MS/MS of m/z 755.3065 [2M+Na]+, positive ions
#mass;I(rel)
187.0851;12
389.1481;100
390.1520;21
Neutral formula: C21H22N2O4
Parent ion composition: C42H44N4NaO8+
Name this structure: 2-({[3-(N-methylacetamido)phenyl]carbamoyl}methyl)-2,3-dihydro-1H-indene-2-carboxylic acid
Annotation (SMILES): C(=O)(O)C1(CC(=O)Nc2cccc(N(C)C(C)=O)c2)Cc2ccccc2C1
Instrument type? Bruker timsTOF Pro 2
CE: stepped 20/40/60 eV
CCS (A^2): 269.7
